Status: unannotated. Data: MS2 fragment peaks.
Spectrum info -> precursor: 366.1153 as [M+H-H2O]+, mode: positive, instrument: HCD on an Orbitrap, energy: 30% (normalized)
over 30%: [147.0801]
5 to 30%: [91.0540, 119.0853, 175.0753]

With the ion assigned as [M+H-H2O]+, the free molecule has mass 366.1153 + 17.0033 = 383.1186.
formula_candidates=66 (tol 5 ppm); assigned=C21H21NO4S; error=-1.4 ppm; rdbe=12
Given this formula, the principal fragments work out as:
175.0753 C11H11O2+, loss of C10H9NOS
147.0801 C10H11O+, loss of C11H9NO2S
119.0853 C9H11+, loss of C12H9NO3S
91.0540 C7H7+, loss of C14H13NO3S
Substructure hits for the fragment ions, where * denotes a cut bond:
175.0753 *C(=O)C1(c2ccccc2OC)CC1
147.0801 *C1(c2ccccc2OC)CC1
119.0853 *c1ccccc1C1(*)CC1
Our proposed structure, C1CC1(C(=O)NCC(O)(c1ccoc1)c1cccs1)c1ccccc1OC, matches the formula C21H21NO4S.
